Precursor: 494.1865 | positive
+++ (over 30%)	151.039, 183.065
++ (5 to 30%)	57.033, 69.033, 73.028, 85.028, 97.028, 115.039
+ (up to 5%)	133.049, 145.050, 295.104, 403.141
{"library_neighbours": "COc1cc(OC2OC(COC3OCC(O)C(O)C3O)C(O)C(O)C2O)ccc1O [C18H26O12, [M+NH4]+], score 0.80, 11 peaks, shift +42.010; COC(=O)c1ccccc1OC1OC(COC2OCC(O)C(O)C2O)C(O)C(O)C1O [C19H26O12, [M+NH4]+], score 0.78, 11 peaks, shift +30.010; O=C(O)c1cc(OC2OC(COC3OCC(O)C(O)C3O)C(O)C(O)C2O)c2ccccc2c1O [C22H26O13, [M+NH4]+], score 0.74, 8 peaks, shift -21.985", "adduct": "[M+NH4]+", "formula": "C20H28O13", "precursor_ion": "C20H32NO13+", "fragments": "183.065 C9H11O4+, 151.039 C8H7O3+, 115.039 C5H7O3+, 73.028 C3H5O2+, 57.033 C3H5O+", "groups": "ester; alcohol; methoxy; glycoside; benzene ring", "smiles": "COC(=O)c1ccc(OC)cc1OC1OC(COC2OCC(O)C(O)C2O)C(O)C(O)C1O", "name": "Primeverin", "instrument": "Orbitrap ID-X", "collision_energy": "stepped or merged NCE 15/20/60"}
